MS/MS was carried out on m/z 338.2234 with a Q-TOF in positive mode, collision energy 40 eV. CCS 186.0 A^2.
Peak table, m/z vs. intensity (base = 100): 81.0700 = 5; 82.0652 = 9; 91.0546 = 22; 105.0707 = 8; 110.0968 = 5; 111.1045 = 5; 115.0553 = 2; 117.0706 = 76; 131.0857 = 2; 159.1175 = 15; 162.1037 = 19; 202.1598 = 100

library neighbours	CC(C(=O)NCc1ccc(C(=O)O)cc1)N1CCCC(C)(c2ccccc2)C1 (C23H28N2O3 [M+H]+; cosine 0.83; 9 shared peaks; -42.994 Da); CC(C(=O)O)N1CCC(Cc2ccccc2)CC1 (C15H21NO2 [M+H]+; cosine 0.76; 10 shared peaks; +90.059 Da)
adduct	[M+H]+
formula	C21H27N3O
precursor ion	C21H28N3O+
fragments	202.1598 C14H20N+, 117.0706 C9H9+, 91.0546 C7H7+
rdbe	10
smiles	c1(C2CCN(CC(=O)NCc3cccnc3)CC2CC)ccccc1
